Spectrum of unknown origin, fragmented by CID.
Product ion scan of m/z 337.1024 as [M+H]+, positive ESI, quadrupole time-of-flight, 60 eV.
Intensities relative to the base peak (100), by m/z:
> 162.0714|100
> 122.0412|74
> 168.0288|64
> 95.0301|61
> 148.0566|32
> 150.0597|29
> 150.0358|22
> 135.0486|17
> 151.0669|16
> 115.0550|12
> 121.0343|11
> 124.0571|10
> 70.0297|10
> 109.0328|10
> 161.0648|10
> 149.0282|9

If [M+H]+ is correct, the neutral compound is 337.1024 - 1.0073 = 336.0951 Da.
Elemental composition C16H17FN2O3S (+2.2 ppm, RDBE 9), picked from 94 formulas within 10 ppm.
Product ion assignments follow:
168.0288 C8H7FNS+, loss of C8H11NO3
162.0714 C10H9FN+, loss of C6H9NO3S
150.0358 C8H5FNO+, loss of C8H13NO2S
148.0566 C9H7FN+, loss of C7H11NO3S
122.0412 C7H5FN+, loss of C9H13NO3S
95.0301 C6H4F+, loss of C10H14N2O3S
70.0297 C3H4NO+, loss of C13H14FNO2S
Cleavage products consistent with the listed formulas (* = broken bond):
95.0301 *c1ccc(*)c(F)c1
Structure: COC(C(=O)Nc1ccc(Oc2nc(C)cs2)c(F)c1)C1CC1 (C16H17FN2O3S).
